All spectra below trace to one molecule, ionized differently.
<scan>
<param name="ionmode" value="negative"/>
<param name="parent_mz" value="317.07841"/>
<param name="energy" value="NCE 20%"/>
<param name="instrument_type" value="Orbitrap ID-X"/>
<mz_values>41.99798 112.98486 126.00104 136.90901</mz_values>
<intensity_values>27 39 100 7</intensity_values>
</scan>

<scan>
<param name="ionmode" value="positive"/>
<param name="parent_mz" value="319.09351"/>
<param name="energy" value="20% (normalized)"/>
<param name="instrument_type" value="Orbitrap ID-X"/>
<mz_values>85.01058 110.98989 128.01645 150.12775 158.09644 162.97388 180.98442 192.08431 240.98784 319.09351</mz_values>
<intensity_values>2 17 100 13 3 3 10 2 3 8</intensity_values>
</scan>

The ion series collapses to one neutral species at 318.0857 from 317.07841 as [M-H]-, 318.0862 from 319.09351 as [M+H]+.
Formula	C16H18N2OS2
Fragments	from the [M-H]- precursor, 41.99798 CNO-
Smiles	CCC(C)c1ccccc1NC(=S)NC(=O)c1cccs1
